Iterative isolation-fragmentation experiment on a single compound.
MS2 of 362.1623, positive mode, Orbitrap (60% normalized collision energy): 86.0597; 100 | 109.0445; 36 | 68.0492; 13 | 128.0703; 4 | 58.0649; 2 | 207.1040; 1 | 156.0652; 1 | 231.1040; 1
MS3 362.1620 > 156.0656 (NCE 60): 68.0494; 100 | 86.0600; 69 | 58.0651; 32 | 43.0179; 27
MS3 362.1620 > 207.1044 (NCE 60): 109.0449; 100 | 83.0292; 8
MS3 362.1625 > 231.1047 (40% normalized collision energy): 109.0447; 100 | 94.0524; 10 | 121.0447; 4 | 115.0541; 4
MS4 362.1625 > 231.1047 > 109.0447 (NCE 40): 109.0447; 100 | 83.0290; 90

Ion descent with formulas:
C17H21FN5O3+ -(C10H11FN4)-> C7H10NO3+
C17H21FN5O3+ -(C7H9NO3)-> C10H12FN4+
C17H21FN5O3+ -(C5H9NO3)-> C12H12FN4+ -(C5H6N4)-> C7H6F+
adduct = [M+H]+
formula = C17H20FN5O3
smiles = CC(=O)N1CC(O)CC1C(=O)Nc1nnn(Cc2ccccc2F)c1C
